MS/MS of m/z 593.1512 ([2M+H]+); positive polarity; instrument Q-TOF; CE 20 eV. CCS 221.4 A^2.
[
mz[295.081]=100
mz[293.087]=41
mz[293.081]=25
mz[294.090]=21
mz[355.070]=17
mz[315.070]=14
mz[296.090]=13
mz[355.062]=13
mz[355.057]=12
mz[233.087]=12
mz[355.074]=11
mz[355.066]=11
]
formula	C15H9FN4O2
